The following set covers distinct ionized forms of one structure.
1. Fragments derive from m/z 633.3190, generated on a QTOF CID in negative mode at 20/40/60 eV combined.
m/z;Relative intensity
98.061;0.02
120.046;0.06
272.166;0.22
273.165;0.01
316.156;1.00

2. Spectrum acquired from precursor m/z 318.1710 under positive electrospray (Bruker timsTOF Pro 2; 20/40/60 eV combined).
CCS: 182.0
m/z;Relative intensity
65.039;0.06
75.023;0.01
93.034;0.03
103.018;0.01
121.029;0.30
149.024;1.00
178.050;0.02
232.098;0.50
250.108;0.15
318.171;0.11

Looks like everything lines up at 317.1631 from 633.3190 as [2M-H]-, 317.1637 from 318.1710 as [M+H]+ neutral.
{"formula": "C18H23NO4", "fragments": "from the [2M-H]- precursor, 316.156 C18H22NO4-; 272.166 C17H22NO2-; 120.046 C7H6NO-", "name": "3-[4-(cyclopentyloxy)piperidine-1-carbonyl]benzoic acid", "smiles": "c1(C(=O)N2CCC(OC3CCCC3)CC2)cccc(C(=O)O)c1"}
